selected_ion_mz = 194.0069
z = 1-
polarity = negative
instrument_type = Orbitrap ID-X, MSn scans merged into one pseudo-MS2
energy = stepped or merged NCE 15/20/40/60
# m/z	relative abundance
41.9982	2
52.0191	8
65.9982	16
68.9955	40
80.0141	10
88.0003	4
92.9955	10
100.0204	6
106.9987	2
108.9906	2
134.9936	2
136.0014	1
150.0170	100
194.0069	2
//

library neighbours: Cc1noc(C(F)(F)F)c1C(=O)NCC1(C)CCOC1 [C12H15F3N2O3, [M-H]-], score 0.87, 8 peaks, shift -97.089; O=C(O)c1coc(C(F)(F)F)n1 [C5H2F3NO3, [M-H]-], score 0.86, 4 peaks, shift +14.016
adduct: [M-H]-
neutral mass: 195.0143
formula: C6H4F3NO3
groups: carboxylic acid, trifluoromethyl
smiles: Cc1noc(C(F)(F)F)c1C(=O)O
